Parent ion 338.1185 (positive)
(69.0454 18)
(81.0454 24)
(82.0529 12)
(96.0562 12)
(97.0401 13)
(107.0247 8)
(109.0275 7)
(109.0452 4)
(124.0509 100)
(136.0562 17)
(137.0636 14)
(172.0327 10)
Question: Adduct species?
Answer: [M+H]+
Question: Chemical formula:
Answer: C15H17ClFN5O
Question: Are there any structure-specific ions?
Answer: 109.0452 = fluorobenzyl
Question: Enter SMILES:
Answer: Cn1cc(NC(=O)N2CCN(c3ccc(F)cc3Cl)CC2)cn1
Question: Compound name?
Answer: 4-(2-chloro-4-fluorophenyl)-N-(1-methyl-1H-pyrazol-4-yl)piperazine-1-carboxamide
Question: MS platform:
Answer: Bruker timsTOF Pro 2
Question: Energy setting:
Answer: 60 eV
Question: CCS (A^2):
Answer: 188.3
